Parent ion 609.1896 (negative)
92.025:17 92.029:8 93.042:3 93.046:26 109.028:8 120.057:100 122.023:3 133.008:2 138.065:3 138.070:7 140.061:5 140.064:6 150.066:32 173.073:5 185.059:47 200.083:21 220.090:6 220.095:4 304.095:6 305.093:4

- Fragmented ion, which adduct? [2M-H]-
- Formula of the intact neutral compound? C12H14F3N3O3
- Identify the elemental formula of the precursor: C24H27F6N6O6-
- Write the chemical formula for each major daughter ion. 200.083 C11H10N3O-, 150.066 C7H8N3O-, 120.057 C6H6N3-, 109.028 C4H4F3-, 93.046 C5H5N2-, 92.025 C4H2N3-
- How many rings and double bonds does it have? 6
- Substance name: (3S,4S)-1-(1-ethyl-1H-pyrazole-4-carbonyl)-4-(trifluoromethyl)pyrrolidine-3-carboxylic acid
- Connectivity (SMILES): CCn1cc(C(=O)N2CC(C(=O)O)C(C(F)(F)F)C2)cn1
- Instrument: Bruker timsTOF Pro 2
- Which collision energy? 60 eV
- CCS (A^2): 221.2
